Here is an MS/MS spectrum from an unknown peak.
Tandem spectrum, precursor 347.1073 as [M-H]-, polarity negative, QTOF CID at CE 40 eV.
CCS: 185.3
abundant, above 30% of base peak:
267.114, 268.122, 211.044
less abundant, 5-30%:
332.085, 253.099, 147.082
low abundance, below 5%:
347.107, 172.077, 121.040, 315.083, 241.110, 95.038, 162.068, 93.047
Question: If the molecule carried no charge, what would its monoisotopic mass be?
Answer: 348.1144
Question: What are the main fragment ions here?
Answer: 332.085 C16H16N2O4S-, 211.044 C10H11O3S-, 147.082 C10H11O-
Question: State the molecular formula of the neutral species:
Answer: C17H20N2O4S
Question: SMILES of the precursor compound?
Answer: COc1ccc(C)nc1NS(=O)(=O)c1ccc2c(c1)CC(C)(C)O2
